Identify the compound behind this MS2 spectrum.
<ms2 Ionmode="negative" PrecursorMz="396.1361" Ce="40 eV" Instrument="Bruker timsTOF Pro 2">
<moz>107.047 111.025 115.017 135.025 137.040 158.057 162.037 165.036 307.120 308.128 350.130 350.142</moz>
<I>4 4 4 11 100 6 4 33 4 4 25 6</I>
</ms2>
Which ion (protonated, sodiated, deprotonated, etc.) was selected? [M+HCOO]-
Formula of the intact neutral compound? C20H18FN3O2
Q: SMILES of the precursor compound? O=C(NCc1cccc(Cn2cccn2)c1)C1Cc2cc(F)ccc2O1
Compound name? 5-fluoro-N-({3-[(1H-pyrazol-1-yl)methyl]phenyl}methyl)-2,3-dihydro-1-benzofuran-2-carboxamide
